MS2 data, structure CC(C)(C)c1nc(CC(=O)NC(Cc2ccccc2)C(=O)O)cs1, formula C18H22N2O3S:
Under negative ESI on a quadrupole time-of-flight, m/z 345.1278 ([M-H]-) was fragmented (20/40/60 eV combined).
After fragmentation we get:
72.010:41[C2H2NO2-] 103.056:138[C8H7-] 147.045:321[C9H7O2-] 154.069:23[C8H12NS-] 164.072:999[C9H10NO2-] 345.128:424[C18H21N2O3S-]
